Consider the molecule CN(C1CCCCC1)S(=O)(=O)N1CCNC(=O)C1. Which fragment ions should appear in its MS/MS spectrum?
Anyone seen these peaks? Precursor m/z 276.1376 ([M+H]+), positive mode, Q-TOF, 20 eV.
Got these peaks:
73.076,27[C3H9N2+] 81.070,11[C6H9+] 83.060,5[C4H7N2+] 83.085,15[C6H11+] 99.056,61[C4H7N2O+] 101.071,58[C4H9N2O+] 114.128,7[C7H16N+] 135.028,2 166.065,17[C4H12N3O2S+] 194.059,100[C5H12N3O3S+] 195.058,6 196.054,2 248.140,2
